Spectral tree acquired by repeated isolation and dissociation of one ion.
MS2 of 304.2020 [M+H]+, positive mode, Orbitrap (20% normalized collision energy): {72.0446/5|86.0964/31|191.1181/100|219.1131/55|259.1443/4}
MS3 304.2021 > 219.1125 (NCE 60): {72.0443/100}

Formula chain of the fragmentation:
C17H26N3O2+ -(C5H11N)-> C12H15N2O2+
- Formula: C17H25N3O2
- Predicted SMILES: CN(C)C(=O)NC(Cc1ccccc1)C(=O)N1CCCCC1
